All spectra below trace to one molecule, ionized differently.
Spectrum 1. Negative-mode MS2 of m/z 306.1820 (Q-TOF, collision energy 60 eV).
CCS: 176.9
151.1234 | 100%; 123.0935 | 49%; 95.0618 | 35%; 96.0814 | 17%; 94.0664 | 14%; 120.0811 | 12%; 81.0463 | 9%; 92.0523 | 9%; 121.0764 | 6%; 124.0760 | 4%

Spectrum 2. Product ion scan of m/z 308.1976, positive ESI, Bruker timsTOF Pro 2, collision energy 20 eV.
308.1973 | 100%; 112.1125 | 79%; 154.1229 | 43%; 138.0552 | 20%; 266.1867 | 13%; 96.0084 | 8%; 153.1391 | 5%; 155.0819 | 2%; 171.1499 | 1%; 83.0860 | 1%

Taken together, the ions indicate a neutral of 307.1893 from 306.1820 as [M-H]-; 307.1903 from 308.1976 as [M+H]+.
Elemental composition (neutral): C16H25N3O3
Main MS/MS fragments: from the [M-H]- precursor, 151.1234 C9H15N2-; 123.0935 C7H11N2-; 96.0814 C6H10N-; 95.0618 C5H7N2-; 94.0664 C6H8N-
Putative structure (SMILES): CC(=O)N1CCC(NC(=O)c2conc2C(C)C)C(C)(C)C1
